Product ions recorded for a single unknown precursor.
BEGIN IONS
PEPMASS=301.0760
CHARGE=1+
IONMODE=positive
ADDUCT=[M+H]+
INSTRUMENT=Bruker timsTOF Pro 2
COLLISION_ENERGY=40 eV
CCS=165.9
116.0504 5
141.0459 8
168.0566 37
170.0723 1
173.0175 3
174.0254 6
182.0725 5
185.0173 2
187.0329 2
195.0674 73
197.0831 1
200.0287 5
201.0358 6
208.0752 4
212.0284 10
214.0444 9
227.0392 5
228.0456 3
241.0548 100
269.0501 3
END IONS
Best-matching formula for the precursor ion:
C14H13N4O2S+
Note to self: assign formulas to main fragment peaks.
269.0501 C13H9N4OS+, 241.0548 C12H9N4S+, 227.0392 C11H7N4S+, 212.0284 C11H6N3S+, 195.0674 C11H7N4+
Assigned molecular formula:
C14H12N4O2S
Calc. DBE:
11
What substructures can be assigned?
ester, methoxy, thioether, benzene ring, pyrazole, pyrimidine
Tentative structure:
COC(=O)CSc1ncnc2c1cnn2-c1ccccc1
